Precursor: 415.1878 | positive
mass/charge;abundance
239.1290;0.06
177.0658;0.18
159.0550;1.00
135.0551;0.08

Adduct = [M+H]+
Formula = C23H22N6O2
Groups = amide; benzene ring; pyrazole
Smiles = c1cc(NC(=O)c2cnn3c2CCC3)c(C)cc1NC(=O)c1nn(C)c2ccccc12
Instrument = Orbitrap ID-X
Collision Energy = NCE 30%
